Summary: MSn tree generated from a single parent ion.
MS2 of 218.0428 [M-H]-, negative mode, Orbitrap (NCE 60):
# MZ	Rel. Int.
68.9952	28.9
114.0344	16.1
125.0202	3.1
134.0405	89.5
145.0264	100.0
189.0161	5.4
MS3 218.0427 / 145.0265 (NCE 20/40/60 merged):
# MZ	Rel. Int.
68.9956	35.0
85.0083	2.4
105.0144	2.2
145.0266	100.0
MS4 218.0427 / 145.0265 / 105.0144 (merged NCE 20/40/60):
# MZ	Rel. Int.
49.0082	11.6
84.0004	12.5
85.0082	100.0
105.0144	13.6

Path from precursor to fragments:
C9H7F3NO2-, minus C2H3NO2 gives C7H4F3-, minus F2H2 gives C7H2F-
1. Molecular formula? C9H8F3NO2
2. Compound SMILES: O=C(O)CNc1ccccc1C(F)(F)F
